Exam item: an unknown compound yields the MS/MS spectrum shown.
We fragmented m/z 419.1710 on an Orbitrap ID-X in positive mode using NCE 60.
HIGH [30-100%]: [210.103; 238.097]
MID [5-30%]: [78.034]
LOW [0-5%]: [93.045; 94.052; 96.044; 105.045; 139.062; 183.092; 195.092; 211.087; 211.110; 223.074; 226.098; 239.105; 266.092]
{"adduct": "[M+H]+", "formula": "C23H22N4O4", "smiles": "COc1ccc(OC)c(NC(=O)Cn2c(=O)n(-c3ccc(C)cc3)c3ncccc32)c1", "name": "N-(2,5-DIMETHOXYPHENYL)-2-[3-(4-METHYLPHENYL)-2-OXO-1H,2H,3H-IMIDAZO[4,5-B]PYRIDIN-1-YL]ACETAMIDE"}
